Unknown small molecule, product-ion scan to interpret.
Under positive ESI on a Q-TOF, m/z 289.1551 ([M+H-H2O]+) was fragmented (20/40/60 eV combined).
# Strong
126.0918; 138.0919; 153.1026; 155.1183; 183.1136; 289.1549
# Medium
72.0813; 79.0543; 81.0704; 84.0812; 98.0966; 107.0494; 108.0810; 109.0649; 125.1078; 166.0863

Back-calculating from [M+H-H2O]+, 289.1551 + 17.0033 yields a neutral mass of 306.1584 Da.
Filtering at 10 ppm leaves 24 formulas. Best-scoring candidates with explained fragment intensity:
C9H22N8O2S -0.8 ppm, 100%
C16H22N2O4 +1.4 ppm, 100%
C13H23FN2O5 -2.3 ppm, 100%
C10H23N6O3P +4.8 ppm, 100%
C9H19FN8O3 +6.4 ppm, 100%
Result: C16H22N2O4 (+1.4 ppm, RDBE 7). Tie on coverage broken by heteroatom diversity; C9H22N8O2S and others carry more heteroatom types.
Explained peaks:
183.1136 C9H15N2O2+, loss of C7H6O
155.1183 C8H15N2O+, loss of C8H6O2
153.1026 C8H13N2O+, loss of C8H8O2
138.0919 C8H12NO+, loss of C8H9NO2
126.0918 C7H12NO+, loss of C9H9NO2
Final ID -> CC1(C)NC(=O)CCC1NC(=O)COc1ccc(CO)cc1 | C16H22N2O4
